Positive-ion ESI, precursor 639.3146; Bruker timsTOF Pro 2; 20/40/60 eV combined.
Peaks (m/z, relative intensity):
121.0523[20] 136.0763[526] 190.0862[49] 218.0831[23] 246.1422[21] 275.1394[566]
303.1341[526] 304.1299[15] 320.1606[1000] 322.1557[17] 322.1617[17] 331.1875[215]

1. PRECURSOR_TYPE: [2M+H]+
2. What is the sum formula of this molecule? C16H21N3O4
3. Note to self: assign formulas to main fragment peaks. 320.1606 C16H22N3O4+, 303.1341 C16H19N2O4+, 275.1394 C15H19N2O3+, 190.0862 C11H12NO2+, 136.0763 C8H10NO+
4. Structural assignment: COc1ccccc1N1CC(C(=O)NC(C)(C)C(N)=O)CC1=O
